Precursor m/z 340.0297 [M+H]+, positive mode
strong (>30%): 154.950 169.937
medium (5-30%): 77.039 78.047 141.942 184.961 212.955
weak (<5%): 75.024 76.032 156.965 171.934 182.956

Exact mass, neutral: 339.0219
So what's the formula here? C13H14BrN3O3
Write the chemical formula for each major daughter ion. 212.955 C8H6BrO2+; 184.961 C7H6BrO+; 156.965 C6H6Br+; 154.950 C6H4Br+; 141.942 C5H3Br+; 78.047 C6H6+; 77.039 C6H5+
Best-matching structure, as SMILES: COc1cc(Br)cc(C(=O)N(C)Cc2noc(C)n2)c1
MS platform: Bruker timsTOF Pro 2
Collision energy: 60 eV
Collision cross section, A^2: 169.9
